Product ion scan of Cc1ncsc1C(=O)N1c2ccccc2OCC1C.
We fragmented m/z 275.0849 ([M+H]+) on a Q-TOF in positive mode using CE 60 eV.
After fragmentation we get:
BIG PEAKS: 120.045 [C7H6NO+]
MID-SIZE PEAKS: 65.039 [C5H5+]	70.996	72.003	80.050 [C5H6N+]	92.050 [C6H6N+]	93.034 [C6H5O+]	98.007 [C4H4NS+]	99.014 [C4H5NS+]	100.022 [C4H6NS+]	126.001 [C5H4NOS+]	133.053 [C8H7NO+]
